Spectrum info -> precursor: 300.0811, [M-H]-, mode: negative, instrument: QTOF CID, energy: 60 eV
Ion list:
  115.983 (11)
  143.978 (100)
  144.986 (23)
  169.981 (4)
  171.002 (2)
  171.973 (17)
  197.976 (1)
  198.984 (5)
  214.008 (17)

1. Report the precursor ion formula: C14H16ClFNO3-
2. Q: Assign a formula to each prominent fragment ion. 214.008 C9H6ClFNO2-; 198.984 C8H3ClFNO2-; 171.973 C7H2ClFO2-; 143.978 C6H2ClFO-; 115.983 C5H2ClF-
3. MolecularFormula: C14H17ClFNO3
4. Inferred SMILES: c1(O)c(F)cc(C(=O)NC(C)C2(OC)CCC2)cc1Cl
